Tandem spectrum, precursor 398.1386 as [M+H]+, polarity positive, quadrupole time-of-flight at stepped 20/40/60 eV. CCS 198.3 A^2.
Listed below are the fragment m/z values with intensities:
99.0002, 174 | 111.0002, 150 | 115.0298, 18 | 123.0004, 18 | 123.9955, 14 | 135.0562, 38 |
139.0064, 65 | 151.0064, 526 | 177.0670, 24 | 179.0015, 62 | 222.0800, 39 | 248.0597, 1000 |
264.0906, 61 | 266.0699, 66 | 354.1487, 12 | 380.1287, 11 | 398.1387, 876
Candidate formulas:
C20H20ClN5O2 (+1.9 ppm), C11H24F4N5O2PS (-2.8 ppm), C14H25ClFN5O3S (-9.4 ppm); 136 CHNOPSFCl formulas within 10 ppm
Formula:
C20H20ClN5O2
Determine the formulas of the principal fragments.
248.0597 C12H11ClN3O+, 222.0800 C11H13ClN3+, 111.0002 C6H4Cl+
Key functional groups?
amide, benzene ring, pyridine, aryl chloride
Q: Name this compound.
1-(2-chlorophenyl)-3-{7-methyl-1H,2H,3H-pyrido[2,3-b][1,4]oxazine-1-carbonyl}-5-propyl-1H-1,2,4-triazole
Propose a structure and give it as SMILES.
CCCc1nc(C(=O)N2CCOc3ncc(C)cc32)nn1-c1ccccc1Cl
